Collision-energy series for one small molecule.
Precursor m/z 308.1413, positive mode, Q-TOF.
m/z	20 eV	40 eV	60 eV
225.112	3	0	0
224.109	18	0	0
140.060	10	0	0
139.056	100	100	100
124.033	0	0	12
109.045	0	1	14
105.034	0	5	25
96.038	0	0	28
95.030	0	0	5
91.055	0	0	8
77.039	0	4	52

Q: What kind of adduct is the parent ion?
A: [M+H]+
Q: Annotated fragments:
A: 224.109 C12H15FNO2+, 139.056 C8H8FO+, 109.045 C7H6F+, 96.038 C6H5F+, 77.039 C6H5+
Q: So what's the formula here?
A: C15H18FN3O3
Q: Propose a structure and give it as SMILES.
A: COc1ccc(CN2CC(O)CC2c2nc(C)no2)cc1F
Q: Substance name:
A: (3S,5R)-1-[(3-fluoro-4-methoxyphenyl)methyl]-5-(3-methyl-1,2,4-oxadiazol-5-yl)pyrrolidin-3-ol
